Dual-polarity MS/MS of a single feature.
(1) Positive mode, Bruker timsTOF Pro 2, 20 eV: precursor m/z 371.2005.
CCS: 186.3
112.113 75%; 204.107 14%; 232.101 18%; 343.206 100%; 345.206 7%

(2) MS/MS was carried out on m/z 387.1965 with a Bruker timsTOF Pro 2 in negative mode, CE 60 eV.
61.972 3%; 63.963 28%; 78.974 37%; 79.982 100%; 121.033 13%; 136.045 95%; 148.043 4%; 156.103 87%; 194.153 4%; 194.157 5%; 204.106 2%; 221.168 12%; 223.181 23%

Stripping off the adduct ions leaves 388.2038 from 371.2005 as [M+H-H2O]+, 388.2038 from 387.1965 as [M-H]-.
Question: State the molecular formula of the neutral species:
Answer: C18H32N2O5S
Question: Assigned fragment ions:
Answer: from the [M-H]- precursor, 156.103 C8H14NO2-; 136.045 C4H10NO2S-; 79.982 H2NO2S-; 78.974 HNO2S-; 63.963 O2S-
Question: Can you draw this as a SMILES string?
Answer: CCCCS(=O)(=O)N1CCC(C(=O)NC2(C(=O)O)CCC(C)CC2)CC1
